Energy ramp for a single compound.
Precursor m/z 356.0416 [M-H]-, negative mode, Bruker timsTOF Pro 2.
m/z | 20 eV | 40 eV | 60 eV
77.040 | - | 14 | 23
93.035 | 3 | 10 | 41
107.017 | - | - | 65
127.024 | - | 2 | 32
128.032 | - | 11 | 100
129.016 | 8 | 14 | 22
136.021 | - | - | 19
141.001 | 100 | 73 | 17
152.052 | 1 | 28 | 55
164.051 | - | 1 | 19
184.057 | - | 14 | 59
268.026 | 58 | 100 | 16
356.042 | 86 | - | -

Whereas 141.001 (C6H5O2S-) is the most intense fragment under gentle conditions, 128.032 (C6H4F2N-) prevails under harsh ones.
- Key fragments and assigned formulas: 152.052 C8H7FNO-, 141.001 C6H5O2S-, 128.032 C6H4F2N-, 93.035 C6H5O-, 77.040 C6H5-
- Which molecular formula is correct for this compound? C15H13F2NO5S
- 2D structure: Fc1cc(F)ccc1N(CCO)S(=O)(=O)c1cccc(C(=O)O)c1
